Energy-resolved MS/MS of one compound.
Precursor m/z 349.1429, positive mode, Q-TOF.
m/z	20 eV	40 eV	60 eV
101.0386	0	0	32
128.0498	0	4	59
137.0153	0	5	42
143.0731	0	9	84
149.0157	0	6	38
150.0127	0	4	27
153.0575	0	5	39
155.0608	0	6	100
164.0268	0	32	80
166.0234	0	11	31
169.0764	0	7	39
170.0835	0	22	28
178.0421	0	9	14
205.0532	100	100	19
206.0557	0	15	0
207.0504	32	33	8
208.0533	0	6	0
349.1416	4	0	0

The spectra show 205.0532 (C11H10ClN2+) as the strongest signal at low energy, with 155.0608 (C10H7N2+) taking its place at high energy.
Adduct	[M+H]+
Fragments	205.0532 C11H10ClN2+; 170.0835 C11H10N2+; 169.0764 C11H9N2+; 155.0608 C10H7N2+; 153.0575 C11H7N+
Formula	C17H21ClN4O2
Smiles	CC1CN(Cc2cn(C)nc2-c2ccccc2Cl)CC(C(N)=O)O1
